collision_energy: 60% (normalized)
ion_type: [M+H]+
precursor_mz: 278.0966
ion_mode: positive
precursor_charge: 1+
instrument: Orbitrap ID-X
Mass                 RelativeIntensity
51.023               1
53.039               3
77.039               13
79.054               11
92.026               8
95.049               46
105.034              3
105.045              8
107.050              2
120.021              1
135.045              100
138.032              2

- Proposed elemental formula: C13H15N3O2S
- Canonical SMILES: CCCc1nnc(NC(=O)c2ccccc2OC)s1
